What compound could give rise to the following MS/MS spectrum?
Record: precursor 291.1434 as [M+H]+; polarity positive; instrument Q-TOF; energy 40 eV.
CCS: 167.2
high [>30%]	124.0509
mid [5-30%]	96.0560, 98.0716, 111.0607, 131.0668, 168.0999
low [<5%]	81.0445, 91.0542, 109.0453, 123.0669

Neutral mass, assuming [M+H]+: 291.1434 - 1.0073 = 290.1361 Da.
Candidates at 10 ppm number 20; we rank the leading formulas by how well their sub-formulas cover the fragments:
C12H17F3N4O +2.3 ppm, 100%
C10H14N10O +3.2 ppm, 90%
C9H18N6O5 +7.8 ppm, 90%
C12H17F3N4O accounts for m/z 111.0607 as C7H8F+, something the runner-up C10H14N10O cannot do.
Best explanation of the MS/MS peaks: C12H17F3N4O (+2.3 ppm, RDBE 5).
Taking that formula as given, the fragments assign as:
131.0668 C7H9F2+, loss of C5H9FN4O
124.0509 C5H6N3O+, loss of C7H12F3N
111.0607 C7H8F+, loss of C5H10F2N4O
98.0716 C4H8N3+, loss of C8H10F3NO
96.0560 C4H6N3+, loss of C8H12F3NO
Fragment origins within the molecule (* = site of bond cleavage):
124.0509 *C(=O)Nc1ccn(C)n1
98.0716 *Nc1ccn(C)n1
96.0560 *Nc1ccn(C)n1
Formula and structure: C12H17F3N4O; c1cc(NC(=O)NC(C2CCCC2)C(F)(F)F)nn1C
